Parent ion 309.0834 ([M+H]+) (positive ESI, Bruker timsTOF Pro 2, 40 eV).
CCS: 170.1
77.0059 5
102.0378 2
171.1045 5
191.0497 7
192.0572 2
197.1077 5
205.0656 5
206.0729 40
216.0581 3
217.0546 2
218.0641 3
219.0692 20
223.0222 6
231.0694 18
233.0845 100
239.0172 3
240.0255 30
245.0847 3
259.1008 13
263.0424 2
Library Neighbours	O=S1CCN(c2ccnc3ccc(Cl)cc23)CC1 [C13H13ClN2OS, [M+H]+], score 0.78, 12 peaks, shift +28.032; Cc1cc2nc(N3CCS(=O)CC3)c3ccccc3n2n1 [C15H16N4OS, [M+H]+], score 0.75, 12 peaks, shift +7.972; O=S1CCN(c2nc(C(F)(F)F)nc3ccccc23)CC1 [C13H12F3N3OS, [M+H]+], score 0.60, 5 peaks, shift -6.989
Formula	C15H17ClN2OS
Smiles	Cc1cc(N2CCS(=O)CC2)c2cc(Cl)cc(C)c2n1
Name	4-(6-chloro-2,8-dimethylquinolin-4-yl)-1lambda4-thiomorpholin-1-one
